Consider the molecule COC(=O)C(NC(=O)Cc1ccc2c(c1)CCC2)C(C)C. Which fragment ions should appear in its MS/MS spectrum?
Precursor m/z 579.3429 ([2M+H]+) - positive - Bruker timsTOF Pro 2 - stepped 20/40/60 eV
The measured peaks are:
72.081; 24% / 131.087; 32% / 132.103; 71% / 230.156; 21% / 290.175; 100%
